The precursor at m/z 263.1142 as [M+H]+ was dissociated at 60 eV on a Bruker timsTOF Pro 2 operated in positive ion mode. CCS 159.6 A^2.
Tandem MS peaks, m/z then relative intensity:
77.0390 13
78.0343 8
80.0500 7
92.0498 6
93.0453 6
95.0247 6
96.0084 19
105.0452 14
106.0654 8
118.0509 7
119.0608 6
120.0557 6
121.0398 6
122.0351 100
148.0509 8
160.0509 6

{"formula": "C12H14N4O3", "smiles": "O=C(Nc1cc(C2CCCOC2)[nH]n1)c1ccon1"}
